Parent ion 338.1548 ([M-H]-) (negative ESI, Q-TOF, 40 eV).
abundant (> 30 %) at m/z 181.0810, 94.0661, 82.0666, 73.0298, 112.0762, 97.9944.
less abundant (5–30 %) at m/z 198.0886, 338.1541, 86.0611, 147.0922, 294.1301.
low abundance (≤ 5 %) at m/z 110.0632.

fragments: 181.0810 C9H13N2S-, 112.0762 C6H10NO-, 94.0661 C6H8N-, 82.0666 C5H8N-, 73.0298 C3H5O2-
formula: C16H25N3O3S
rdbe: 6
groups: alcohol, urea, morpholine, thiazole
smiles: CC(O)C1CN(C(=O)Nc2ncc(C3CCCCC3)s2)CCO1
